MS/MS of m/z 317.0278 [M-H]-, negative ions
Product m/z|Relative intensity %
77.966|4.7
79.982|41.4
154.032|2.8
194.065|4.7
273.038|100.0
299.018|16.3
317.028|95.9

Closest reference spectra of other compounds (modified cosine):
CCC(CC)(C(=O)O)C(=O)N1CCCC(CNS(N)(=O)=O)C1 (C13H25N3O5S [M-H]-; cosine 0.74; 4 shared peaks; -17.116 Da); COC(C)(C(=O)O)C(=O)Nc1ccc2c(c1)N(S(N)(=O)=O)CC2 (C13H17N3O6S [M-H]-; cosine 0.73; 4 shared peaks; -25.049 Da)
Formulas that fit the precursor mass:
C11H18Cl2FO3P (-1.2 ppm), C11H14N2O5S2 (+2.1 ppm), C7H13F2N4O4PS (-3.9 ppm), C11H15ClN4OS2 (-7.9 ppm), C7H7F5N6OS (+9.0 ppm); 89 CHNOPSFCl formulas within 10 ppm
Composition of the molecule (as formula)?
C11H14N2O5S2
Major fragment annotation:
299.018 C11H11N2O4S2-, 273.038 C10H13N2O3S2-, 194.065 C10H12NOS-, 79.982 H2NO2S-, 77.966 NO2S-
What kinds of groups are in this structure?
carboxylic acid, amide, sulfonamide, pyrrolidine, thiophene
Putative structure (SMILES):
c1(C(=O)N2CCCC2C(=O)O)cc(S(N)(=O)=O)c(C)s1
MS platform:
Bruker timsTOF Pro 2
Energy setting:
stepped 20/40/60 eV
CCS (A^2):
163.5
